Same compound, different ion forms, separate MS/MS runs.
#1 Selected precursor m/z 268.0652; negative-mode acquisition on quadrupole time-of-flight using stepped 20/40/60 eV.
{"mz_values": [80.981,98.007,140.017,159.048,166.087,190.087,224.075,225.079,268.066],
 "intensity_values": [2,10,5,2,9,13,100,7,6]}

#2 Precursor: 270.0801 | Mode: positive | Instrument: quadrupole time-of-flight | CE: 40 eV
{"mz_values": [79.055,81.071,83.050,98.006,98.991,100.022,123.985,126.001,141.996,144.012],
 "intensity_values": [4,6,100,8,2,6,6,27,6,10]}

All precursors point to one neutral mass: 269.0725 from 268.0652 as [M-H]-, 269.0728 from 270.0801 as [M+H]+.
1. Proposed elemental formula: C12H15NO4S
2. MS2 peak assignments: from the [M-H]- precursor, 224.075 C11H14NO2S-, 140.017 C6H6NOS-, 98.007 C4H4NS-
3. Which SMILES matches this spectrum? O=C(CC1CCOCC1)Nc1cc(C(=O)O)cs1
4. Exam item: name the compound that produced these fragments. 5-[2-(oxan-4-yl)acetamido]thiophene-3-carboxylic acid
